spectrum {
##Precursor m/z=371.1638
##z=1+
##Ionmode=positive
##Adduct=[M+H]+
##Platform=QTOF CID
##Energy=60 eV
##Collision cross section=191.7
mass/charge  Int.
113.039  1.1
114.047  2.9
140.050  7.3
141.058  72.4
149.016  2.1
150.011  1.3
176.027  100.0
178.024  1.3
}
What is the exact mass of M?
370.1560
Precursor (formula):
C20H24ClN4O+
Main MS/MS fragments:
176.027 C10H7ClN+; 141.058 C10H7N+; 140.050 C10H6N+
m/z 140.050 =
C10H6N+
Loss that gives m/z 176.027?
C10H17N3O
What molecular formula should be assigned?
C20H23ClN4O
What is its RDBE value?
11
Identify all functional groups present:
alcohol, tertiary amine, benzene ring, pyridine, piperidine, pyrazole, aryl chloride
Proposed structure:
OCCn1nccc1C1CCN(Cc2cc(Cl)cc3cccnc23)CC1
Name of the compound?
2-(5-{1-[(6-chloroquinolin-8-yl)methyl]piperidin-4-yl}-1H-pyrazol-1-yl)ethan-1-ol
